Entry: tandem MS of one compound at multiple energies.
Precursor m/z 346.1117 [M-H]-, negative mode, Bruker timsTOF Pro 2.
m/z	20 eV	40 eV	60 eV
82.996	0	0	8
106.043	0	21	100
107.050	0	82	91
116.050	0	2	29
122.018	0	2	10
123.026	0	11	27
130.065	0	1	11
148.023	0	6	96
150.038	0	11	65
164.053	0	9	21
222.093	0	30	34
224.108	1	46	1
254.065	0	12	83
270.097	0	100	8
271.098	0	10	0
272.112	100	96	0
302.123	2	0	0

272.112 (C16H18NOS-) rules the low-energy spectrum, and 106.043 (C7H6O-) rules the high-energy one.
Neutral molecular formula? C18H21NO4S. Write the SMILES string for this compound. COc1cccc(C(C(=O)O)N2CC(CO)C(c3ccsc3)C2)c1.
